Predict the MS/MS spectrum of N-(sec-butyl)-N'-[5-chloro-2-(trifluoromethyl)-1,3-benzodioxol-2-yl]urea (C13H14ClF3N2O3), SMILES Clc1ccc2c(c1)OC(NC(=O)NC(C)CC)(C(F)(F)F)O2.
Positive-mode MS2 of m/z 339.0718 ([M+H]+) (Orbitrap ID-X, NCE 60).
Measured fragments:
m/e        I          annotation
57.070     44         C4H9+
98.999     999        C5H4Cl+
126.994    438        C6H4ClO+
145.005    124        C6H6ClO2+
